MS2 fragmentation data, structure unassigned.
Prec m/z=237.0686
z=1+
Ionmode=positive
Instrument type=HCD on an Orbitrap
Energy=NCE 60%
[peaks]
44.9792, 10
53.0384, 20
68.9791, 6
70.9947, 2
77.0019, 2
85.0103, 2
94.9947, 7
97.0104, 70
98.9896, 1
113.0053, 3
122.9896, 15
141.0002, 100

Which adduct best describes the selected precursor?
[M+H]+
State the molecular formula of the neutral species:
C11H12N2O2S
Proposed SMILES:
n1c(C)cc(C)n1Cc1csc(C(=O)O)c1
